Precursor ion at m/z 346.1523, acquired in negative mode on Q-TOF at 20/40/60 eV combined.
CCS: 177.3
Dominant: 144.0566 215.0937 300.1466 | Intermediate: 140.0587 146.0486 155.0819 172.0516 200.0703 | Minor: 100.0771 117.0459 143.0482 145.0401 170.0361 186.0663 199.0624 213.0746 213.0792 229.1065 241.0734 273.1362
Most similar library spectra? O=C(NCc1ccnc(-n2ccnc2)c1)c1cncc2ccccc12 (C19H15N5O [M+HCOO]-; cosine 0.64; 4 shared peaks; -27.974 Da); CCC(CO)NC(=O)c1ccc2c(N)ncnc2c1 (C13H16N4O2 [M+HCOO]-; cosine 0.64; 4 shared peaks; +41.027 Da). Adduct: [M+HCOO]-. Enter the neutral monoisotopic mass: 301.1539. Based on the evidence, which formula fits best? C15H19N5O2. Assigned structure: CC(C)NC(=O)CN(C)C(=O)c1ccc(-n2cncn2)cc1.
